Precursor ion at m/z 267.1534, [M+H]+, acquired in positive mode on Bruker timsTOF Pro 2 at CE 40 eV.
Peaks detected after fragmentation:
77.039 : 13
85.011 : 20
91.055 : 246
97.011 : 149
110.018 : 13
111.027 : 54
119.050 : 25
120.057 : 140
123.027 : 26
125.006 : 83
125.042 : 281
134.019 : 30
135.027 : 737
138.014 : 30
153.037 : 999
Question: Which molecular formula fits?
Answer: C14H22N2OS
Question: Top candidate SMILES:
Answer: CC(C)c1ccsc1C(=O)N1CCC(CNC)C1
Question: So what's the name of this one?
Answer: methyl({1-[3-(propan-2-yl)thiophene-2-carbonyl]pyrrolidin-3-yl}methyl)amine
